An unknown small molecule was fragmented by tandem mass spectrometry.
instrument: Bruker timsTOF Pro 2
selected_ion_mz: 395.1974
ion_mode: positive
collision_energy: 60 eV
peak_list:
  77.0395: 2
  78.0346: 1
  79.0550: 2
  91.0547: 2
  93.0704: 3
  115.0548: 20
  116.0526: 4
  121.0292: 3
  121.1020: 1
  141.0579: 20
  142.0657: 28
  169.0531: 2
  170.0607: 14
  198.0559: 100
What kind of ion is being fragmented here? [M+H]+. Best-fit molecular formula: C23H26N2O4. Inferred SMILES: COC(=O)C1CCC2CN(C(=O)c3ccc(Oc4cccnc4)cc3)CCC2C1.
